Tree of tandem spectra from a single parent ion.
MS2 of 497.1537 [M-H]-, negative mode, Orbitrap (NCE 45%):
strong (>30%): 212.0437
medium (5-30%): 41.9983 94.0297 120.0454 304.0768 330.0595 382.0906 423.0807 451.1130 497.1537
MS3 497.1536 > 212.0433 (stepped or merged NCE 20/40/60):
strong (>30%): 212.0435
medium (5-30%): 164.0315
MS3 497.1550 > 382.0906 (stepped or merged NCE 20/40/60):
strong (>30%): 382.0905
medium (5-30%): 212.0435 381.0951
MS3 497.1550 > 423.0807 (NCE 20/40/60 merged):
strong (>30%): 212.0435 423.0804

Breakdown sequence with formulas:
C24H20F3N6O3- -(C15H15N3O3)-> C9H5F3N3-
{"formula": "C24H21F3N6O3", "smiles": "n1cccc(-c2cc(C(F)(F)F)n(-c3ccc(NC(=O)c4ccc(=O)n(CCOCC)c4)nc3)n2)c1"}
